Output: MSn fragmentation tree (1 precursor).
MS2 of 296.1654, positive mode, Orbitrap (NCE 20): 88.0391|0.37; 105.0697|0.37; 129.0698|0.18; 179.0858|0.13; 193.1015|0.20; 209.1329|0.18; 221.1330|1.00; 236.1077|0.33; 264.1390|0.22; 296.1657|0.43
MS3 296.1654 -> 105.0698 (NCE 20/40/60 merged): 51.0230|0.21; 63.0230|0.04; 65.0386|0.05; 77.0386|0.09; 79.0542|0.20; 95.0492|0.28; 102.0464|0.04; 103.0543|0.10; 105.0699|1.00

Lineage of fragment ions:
C19H22NO2+ -(C11H13NO2)-> C8H9+
1. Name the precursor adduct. [M+H-H2O]+
2. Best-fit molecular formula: C19H23NO3
3. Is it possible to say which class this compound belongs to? Organoheterocyclic compounds > Indoles and derivatives
4. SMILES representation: COC(=O)N1CCC2C1CCCC2(O)C#Cc1cccc(C)c1
5. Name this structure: Mavoglurant
